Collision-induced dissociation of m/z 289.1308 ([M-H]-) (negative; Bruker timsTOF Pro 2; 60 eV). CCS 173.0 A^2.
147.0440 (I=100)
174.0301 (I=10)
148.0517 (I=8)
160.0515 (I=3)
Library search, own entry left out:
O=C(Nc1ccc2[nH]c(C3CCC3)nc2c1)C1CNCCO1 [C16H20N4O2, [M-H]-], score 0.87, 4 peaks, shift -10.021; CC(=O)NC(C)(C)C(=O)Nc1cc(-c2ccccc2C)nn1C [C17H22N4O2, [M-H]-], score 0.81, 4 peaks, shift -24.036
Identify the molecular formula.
C14H18N4O3
Fragment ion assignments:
174.0301 C8H4N3O2-; 160.0515 C8H6N3O-; 148.0517 C7H6N3O-
Top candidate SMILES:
CC(C(=O)Nc1ccc2[nH]c(=O)[nH]c2c1)N1CCOCC1
